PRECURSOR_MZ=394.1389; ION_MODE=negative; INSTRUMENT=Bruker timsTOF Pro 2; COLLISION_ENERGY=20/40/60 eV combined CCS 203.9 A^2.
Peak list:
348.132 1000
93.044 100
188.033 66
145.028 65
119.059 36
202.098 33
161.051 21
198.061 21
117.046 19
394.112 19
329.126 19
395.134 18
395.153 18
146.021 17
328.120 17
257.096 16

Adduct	[M+HCOO]-
Formula	C18H18F3N3O
Smiles	O=C(c1ccc(C(F)(F)F)cc1)N1CCC(Nc2cccnc2)CC1
Name	N-{1-[4-(trifluoromethyl)benzoyl]piperidin-4-yl}pyridin-3-amine
